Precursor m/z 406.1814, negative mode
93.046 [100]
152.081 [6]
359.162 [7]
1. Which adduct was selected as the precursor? [M+Cl]-
2. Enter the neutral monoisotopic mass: 371.2121
3. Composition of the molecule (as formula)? C20H26FN5O
4. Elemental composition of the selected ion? C20H26ClFN5O-
5. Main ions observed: 93.046 C5H5N2-
6. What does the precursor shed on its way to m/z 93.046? C15H21ClFN3O
7. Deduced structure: CCN1CCN(c2ccc(F)cc2C(C)NC(=O)Nc2cccnc2)CC1
8. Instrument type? Bruker timsTOF Pro 2
9. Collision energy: 40 eV
10. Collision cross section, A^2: 202.9
